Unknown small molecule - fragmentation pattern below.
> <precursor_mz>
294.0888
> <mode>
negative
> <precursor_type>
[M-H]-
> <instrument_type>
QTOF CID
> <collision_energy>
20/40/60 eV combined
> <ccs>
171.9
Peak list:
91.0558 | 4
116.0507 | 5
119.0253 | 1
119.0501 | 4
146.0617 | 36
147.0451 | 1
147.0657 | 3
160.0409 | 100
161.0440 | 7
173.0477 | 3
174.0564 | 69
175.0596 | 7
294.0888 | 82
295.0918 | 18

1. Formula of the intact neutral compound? C16H13N3O3
2. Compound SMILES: c1cncc(NC(=O)CN2C(=O)c3ccc(C)cc3C2=O)c1
